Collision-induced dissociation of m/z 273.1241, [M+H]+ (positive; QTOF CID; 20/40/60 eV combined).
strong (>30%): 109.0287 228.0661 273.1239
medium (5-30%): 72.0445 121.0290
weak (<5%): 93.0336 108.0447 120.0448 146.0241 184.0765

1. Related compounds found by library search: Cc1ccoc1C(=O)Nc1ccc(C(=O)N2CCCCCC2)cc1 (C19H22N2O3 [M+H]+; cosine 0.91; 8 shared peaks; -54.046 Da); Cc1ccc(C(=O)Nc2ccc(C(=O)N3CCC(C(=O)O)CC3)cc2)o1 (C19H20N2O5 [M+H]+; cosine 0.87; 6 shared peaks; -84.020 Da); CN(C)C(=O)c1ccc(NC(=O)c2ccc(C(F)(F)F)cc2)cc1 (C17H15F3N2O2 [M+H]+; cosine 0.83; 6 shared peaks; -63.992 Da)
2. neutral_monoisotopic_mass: 272.1161
3. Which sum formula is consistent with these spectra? C15H16N2O3
4. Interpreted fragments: 228.0661 C13H10NO3+, 109.0287 C6H5O2+, 72.0445 C3H6NO+
5. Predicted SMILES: Cc1ccc(C(=O)Nc2ccc(C(=O)N(C)C)cc2)o1
6. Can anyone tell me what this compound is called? N-[4-(dimethylcarbamoyl)phenyl]-5-methylfuran-2-carboxamide
